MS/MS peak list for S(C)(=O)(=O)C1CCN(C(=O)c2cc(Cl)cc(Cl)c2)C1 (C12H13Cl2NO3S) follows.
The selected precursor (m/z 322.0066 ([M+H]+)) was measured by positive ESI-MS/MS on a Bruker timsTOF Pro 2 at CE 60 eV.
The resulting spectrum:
# m/z|RelativeIntensity|label
74.016|4|C6H2+
108.985|36|C6H2Cl+
144.961|100|C6H3Cl2+
162.972|2|
172.963|43|
